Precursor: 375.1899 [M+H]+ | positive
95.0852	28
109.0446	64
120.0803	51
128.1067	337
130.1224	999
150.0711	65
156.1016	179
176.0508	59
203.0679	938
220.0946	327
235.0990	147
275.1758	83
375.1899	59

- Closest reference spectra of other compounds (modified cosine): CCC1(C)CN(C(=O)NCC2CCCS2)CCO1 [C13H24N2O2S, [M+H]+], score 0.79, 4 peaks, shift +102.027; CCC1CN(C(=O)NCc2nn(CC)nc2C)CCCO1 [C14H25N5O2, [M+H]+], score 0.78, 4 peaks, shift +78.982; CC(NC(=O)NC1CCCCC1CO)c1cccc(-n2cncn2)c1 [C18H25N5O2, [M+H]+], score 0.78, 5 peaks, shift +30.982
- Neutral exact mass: 374.1817
- Formula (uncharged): C18H25F3N2O3
- Major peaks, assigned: 275.1758 C16H23N2O2+, 220.0946 C10H13F3NO+, 203.0679 C10H10F3O+, 176.0508 C10H7FNO+, 156.1016 C8H14NO2+, 130.1224 C7H16NO+, 128.1067 C7H14NO+, 120.0803 C8H10N+
- Output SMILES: CC(CC1CCOC1)NC(=O)NCc1ccc(COCC(F)(F)F)cc1
- Instrument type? Orbitrap ID-X
- Which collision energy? NCE 20%
